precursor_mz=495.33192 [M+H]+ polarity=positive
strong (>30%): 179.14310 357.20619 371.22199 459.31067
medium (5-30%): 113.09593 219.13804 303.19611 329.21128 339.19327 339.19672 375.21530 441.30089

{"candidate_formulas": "C28H46O7 (+0.6 ppm), C21H43F5N4O3 (-1.8 ppm), C27H49F3S2 (+3.8 ppm); 40 CHNOPSFCl formulas within 5 ppm", "formula": "C28H46O7", "instrument": "Orbitrap ID-X", "collision_energy": "NCE 20"}
